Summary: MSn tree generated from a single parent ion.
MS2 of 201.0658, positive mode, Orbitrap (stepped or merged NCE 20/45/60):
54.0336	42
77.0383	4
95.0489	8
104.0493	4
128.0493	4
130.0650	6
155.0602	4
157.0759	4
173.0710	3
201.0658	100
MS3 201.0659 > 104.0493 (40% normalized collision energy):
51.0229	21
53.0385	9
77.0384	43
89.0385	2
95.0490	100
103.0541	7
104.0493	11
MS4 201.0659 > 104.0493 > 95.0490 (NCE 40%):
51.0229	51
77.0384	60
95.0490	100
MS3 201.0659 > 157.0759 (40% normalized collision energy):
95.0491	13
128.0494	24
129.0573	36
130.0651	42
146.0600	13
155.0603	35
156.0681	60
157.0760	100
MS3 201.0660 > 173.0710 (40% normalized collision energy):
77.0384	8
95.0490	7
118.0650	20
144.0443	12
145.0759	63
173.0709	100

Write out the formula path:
C11H9N2O2+ -(CO2)-> C10H9N2+
C11H9N2O2+ -(CO)-> C10H9N2O+
Which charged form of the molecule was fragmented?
[M+H]+
Based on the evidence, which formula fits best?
C11H8N2O2
Output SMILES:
O=C(O)c1cnnc(-c2ccccc2)c1
Proper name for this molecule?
6-phenylpyridazine-4-carboxylic acid
